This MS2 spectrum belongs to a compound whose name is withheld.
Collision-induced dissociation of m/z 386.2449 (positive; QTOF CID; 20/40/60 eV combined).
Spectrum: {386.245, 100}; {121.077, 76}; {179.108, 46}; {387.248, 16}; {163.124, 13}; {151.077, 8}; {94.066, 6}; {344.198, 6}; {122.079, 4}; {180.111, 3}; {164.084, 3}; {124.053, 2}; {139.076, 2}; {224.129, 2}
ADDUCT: [M+H]+
FORMULA: C22H31N3O3
GROUPS: amide; methoxy; benzene ring; pyrazole
SMILES: COc1ccc(C(C)(C)C(=O)NC2CCCc3cnn(C(C)C)c32)cc1OC
NAME: 2-(3,4-dimethoxyphenyl)-2-methyl-N-[1-(propan-2-yl)-4,5,6,7-tetrahydro-1H-indazol-7-yl]propanamide
